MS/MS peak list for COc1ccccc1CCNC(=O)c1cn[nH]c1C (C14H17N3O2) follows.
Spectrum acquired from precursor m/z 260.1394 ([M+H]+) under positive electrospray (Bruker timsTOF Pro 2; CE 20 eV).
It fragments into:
105.071 3 C8H9+
109.040 100 C5H5N2O+
135.081 79 C9H11O+
152.108 62 C9H14NO+
260.140 9 C14H18N3O2+
